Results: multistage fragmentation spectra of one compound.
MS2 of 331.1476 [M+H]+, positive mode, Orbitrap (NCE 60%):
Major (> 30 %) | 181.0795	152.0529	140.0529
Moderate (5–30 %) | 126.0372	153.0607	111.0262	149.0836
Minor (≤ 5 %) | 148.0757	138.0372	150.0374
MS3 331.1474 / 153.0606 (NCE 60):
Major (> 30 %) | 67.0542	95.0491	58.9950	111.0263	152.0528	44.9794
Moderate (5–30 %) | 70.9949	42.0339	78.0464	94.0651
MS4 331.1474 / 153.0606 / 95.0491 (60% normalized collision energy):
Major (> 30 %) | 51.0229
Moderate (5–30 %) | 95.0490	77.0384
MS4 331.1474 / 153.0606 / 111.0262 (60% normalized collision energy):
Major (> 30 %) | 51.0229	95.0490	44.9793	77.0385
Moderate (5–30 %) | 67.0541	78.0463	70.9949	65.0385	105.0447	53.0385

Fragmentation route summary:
C18H23N2O2S+, minus C10H12NO2 gives C8H11NS+, minus C2H4N gives C6H7S+
{"formula": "C18H22N2O2S", "smiles": "Cc1cccc(OCC(=O)N(C)C2CCCc3nc(C)sc32)c1"}
